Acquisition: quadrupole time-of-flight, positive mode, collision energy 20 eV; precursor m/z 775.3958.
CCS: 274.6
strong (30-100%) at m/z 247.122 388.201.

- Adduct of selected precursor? [2M+H]+
- Mass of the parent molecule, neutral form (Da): 387.1947
- What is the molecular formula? C24H25N3O2
- Precursor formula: C48H51N6O4+
- Best-matching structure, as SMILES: Cc1ccc(-c2nn(-c3ccccc3)cc2CNC2CC3(C2)CC3C(=O)O)cc1
- What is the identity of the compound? 5-({[3-(4-methylphenyl)-1-phenyl-1H-pyrazol-4-yl]methyl}amino)spiro[2.3]hexane-1-carboxylic acid
